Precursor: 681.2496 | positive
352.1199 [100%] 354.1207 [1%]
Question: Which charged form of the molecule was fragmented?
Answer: [2M+Na]+
Question: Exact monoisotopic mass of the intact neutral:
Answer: 329.1297
Question: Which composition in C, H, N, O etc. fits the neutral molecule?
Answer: C15H23NO5S
Question: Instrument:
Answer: Bruker timsTOF Pro 2
Question: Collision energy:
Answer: 40 eV
Question: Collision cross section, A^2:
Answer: 260.0
